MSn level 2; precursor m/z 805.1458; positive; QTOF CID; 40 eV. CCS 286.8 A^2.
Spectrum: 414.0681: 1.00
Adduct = [2M+Na]+
Neutral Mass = 391.0780
Formula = C18H12F3N3O4
Precursor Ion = C36H24F6N6NaO8+
